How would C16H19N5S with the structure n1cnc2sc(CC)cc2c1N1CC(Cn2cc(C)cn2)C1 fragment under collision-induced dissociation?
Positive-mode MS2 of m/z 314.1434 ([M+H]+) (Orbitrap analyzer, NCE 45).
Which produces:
	314.143:38 <C16H20N5S+>
	232.090:999 <C12H14N3S+>
	217.067:82 <C11H11N3S+>
	192.059:265 <C9H10N3S+>
	135.091:271 <C8H11N2+>
	108.081:21 <C7H10N+>
	97.010:44
	95.060:34 <C5H7N2+>
	70.065:22 <C4H8N+>
